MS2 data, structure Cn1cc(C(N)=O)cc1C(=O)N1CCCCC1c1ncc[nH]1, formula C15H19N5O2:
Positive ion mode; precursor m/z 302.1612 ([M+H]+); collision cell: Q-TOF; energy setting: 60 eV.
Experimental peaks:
* {80.050, 28} C5H6N+
* {106.029, 36} C6H4NO+
* {107.061, 27} C6H7N2+
* {108.045, 47} C6H6NO+
* {120.008, 41} C6H2NO2+
* {123.056, 31} C6H7N2O+
* {133.040, 35} C7H5N2O+
* {151.051, 100} C7H7N2O2+
